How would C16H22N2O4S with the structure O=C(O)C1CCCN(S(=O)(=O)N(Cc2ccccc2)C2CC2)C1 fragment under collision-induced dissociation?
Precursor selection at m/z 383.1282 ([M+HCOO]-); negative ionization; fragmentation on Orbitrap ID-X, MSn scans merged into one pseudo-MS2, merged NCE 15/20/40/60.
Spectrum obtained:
Strong (over 30%): 63.962, 64.970, 148.044, 293.133, 337.123. Medium (5 to 30%): 96.026, 325.030. Weak (up to 5%): 128.072, 159.987, 202.055.
